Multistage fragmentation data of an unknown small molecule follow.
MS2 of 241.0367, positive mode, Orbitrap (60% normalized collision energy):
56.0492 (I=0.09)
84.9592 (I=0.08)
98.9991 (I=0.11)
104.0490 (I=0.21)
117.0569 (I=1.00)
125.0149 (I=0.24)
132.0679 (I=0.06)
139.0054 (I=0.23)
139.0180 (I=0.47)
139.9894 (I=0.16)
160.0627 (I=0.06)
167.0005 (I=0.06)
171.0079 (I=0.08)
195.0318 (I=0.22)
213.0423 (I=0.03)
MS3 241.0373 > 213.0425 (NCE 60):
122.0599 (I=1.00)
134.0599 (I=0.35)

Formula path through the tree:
C10H10ClN2O3+ -(CO)-> C9H10ClN2O2+
Adduct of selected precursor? [M+H]+. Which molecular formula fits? C10H9ClN2O3. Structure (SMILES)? c1cc(Cl)c(C(=O)O)cc1N1CCNC1=O.
